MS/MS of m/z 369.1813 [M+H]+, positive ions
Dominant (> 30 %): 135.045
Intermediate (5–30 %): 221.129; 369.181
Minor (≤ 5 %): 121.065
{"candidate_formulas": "C21H24N2O4 (+1.1 ppm), C19H29O5P (-3.4 ppm), C21H24F4O (-6.3 ppm), C17H30ClFO5 (-6.9 ppm), C24H26ClF (+9.0 ppm); 70 CHNOPSFCl formulas within 10 ppm", "formula": "C21H24N2O4", "precursor_ion": "C21H25N2O4+", "diagnostic_ions": "135.045 = methylenedioxybenzyl or methoxybenzoyl", "rdbe": "11", "groups": "amide; methoxy; benzene ring; piperazine", "smiles": "COc1ccc(CC(=O)N2CCN(C(=O)c3ccc(OC)cc3)CC2)cc1", "instrument": "Bruker timsTOF Pro 2", "collision_energy": "20 eV", "ccs": "191.0"}
